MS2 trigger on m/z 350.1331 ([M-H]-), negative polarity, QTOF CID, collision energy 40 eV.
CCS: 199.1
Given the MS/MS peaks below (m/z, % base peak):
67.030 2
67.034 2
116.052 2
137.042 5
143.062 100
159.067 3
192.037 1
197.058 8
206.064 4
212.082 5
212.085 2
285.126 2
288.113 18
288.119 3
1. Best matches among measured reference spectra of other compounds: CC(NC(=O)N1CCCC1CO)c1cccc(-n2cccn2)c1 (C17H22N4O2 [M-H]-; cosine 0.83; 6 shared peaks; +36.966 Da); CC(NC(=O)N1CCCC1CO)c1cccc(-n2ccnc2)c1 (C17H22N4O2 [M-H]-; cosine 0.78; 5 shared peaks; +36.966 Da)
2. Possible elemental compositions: C11H25Cl2F2N5O (-0.1 ppm), C20H21N3OS (-0.4 ppm), C11H20F2N7O2P (+5.6 ppm), C19H26ClNOS (-5.7 ppm), C12H25F4N3S2 (-6.3 ppm); 63 CHNOPSFCl formulas within 10 ppm
3. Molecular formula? C20H21N3OS
4. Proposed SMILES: CSCc1ccc(C(=O)NC(C)c2ccc(-n3ccnc3)cc2)cc1
